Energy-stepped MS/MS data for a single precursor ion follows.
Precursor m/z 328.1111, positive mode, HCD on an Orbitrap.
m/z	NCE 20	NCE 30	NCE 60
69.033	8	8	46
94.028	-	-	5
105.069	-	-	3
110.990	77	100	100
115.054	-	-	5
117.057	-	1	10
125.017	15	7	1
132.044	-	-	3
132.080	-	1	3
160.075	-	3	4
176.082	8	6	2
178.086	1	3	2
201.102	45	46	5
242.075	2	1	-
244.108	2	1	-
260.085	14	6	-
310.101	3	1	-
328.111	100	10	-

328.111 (C17H18N3O2S+) is most intense at low collision energy but is overtaken by 110.990 (C5H3OS+) at high collision energy.
1. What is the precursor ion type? [M+H]+
2. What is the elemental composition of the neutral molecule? C17H17N3O2S
3. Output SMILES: CC(=NNC(=O)c1cccs1)c1cccc(NC(=O)C2CC2)c1
